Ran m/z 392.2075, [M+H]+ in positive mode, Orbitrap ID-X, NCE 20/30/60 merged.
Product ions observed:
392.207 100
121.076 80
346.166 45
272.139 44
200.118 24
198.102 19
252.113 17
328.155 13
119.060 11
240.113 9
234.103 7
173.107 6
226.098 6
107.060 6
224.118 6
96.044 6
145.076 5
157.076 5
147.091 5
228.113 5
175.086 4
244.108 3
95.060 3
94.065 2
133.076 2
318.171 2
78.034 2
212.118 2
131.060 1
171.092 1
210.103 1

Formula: C22H25N5O2
Smiles: CCOC(=O)c1nc2cc(C)c(C)cc2nc1N1CCN(c2ccccn2)CC1
Name: ETHYL 6,7-DIMETHYL-3-[4-(PYRIDIN-2-YL)PIPERAZIN-1-YL]QUINOXALINE-2-CARBOXYLATE
